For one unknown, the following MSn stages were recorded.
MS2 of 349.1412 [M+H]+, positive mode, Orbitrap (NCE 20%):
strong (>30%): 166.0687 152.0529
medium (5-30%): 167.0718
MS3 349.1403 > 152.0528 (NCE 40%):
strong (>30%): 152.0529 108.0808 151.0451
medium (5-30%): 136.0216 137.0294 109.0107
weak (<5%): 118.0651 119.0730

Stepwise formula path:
C18H25N2OS2+ -(C10H15NOS)-> C8H10NS+
Neutral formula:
C18H24N2OS2
Proposed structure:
CN(C)c1ccc(SCOCSc2ccc(N(C)C)cc2)cc1
Putative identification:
4-{[({[4-(dimethylamino)phenyl]sulfanyl}methoxy)methyl]sulfanyl}-N,N-dimethylaniline
